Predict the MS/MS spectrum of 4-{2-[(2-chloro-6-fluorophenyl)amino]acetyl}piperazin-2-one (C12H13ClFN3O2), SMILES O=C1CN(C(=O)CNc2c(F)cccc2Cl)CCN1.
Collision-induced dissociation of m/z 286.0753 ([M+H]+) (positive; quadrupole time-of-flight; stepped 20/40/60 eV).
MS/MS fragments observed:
Short: [74.015, 122.041 [C7H5FN+]]
Medium: [75.023 [C6H3+], 95.029 [C6H4F+], 101.071 [C4H9N2O+], 102.034 [C7H4N+], 111.000 [C6H4Cl+], 286.075 [C12H14ClFN3O2+]]
Tall: [158.017 [C7H6ClFN+]]
Ion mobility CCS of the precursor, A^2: 163.0
